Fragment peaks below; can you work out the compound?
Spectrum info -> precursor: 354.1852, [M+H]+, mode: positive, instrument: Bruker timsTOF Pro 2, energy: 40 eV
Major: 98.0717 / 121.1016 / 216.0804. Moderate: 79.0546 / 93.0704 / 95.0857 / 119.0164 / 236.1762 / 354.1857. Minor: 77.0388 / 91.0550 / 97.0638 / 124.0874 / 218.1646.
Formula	C17H27N3O3S
Smiles	c1(NC(=O)CCC2CCCCC2)cc(C)nn1C1CCS(=O)(=O)C1
